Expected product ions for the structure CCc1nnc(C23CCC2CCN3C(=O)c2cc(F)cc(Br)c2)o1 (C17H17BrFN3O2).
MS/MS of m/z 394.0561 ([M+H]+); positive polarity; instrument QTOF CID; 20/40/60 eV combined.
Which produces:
200.9352=100 [C7H3BrFO+];
394.0563=78 [C17H18BrFN3O2+];
172.9403=45 [C6H3BrF+];
177.1030=20;
338.0300=17 [C14H14BrFN3O+];
176.1187=9 [C10H14N3+];
165.1032=8;
296.0080=7 [C13H12BrFNO+];
121.0768=7;
270.9889=6;
281.9925=5 [C12H10BrFNO+];
77.0392=3;
124.0765=2;
82.0660=2;
217.0899=2 [C13H12FNO+];
366.0279=2 [C15H14BrFN3O2+]
CCS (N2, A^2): 185.6
